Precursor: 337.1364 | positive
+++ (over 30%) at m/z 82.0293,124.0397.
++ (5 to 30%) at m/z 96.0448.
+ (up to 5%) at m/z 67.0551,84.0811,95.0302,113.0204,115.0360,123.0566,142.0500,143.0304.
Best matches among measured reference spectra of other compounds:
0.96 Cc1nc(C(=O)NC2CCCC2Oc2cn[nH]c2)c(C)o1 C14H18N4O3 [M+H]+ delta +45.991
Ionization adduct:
[M+H]+
What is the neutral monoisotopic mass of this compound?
336.1285
Determine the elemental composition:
C17H18F2N2O3
Tentative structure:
Cc1nc(C(=O)NC2CCCC2Oc2cc(F)cc(F)c2)c(C)o1
Instrument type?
Bruker timsTOF Pro 2
Energy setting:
60 eV
CCS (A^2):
179.1
